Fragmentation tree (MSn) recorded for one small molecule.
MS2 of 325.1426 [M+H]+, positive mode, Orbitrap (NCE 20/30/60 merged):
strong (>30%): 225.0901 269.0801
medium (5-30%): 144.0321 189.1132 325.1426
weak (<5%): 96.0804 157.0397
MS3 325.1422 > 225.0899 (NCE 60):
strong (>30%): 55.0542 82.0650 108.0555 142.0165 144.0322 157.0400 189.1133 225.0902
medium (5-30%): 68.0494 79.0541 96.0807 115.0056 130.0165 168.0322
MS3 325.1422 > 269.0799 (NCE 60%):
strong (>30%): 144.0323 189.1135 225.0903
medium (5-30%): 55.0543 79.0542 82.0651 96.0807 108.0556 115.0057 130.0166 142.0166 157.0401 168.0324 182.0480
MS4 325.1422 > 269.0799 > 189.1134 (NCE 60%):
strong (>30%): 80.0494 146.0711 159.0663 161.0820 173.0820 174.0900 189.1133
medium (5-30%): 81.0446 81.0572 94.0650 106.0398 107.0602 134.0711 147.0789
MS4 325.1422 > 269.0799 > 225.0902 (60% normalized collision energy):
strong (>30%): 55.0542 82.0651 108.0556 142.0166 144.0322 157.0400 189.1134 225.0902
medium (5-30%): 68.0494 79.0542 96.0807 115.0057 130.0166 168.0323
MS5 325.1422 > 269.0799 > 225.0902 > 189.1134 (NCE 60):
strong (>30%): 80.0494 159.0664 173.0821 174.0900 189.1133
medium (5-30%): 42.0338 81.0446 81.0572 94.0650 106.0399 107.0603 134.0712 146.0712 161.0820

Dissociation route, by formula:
C15H22ClN4O2+ -(C5H8O2)-> C10H14ClN4+
C15H22ClN4O2+ -(C4H8)-> C11H14ClN4O2+ -(CHClO2)-> C10H13N4+
C15H22ClN4O2+ -(C4H8)-> C11H14ClN4O2+ -(CO2)-> C10H14ClN4+ -(ClH)-> C10H13N4+
{"formula": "C15H21ClN4O2", "smiles": "CC(C)(C)OC(=O)N1C2CCC1CN(c1ccnc(Cl)n1)C2"}
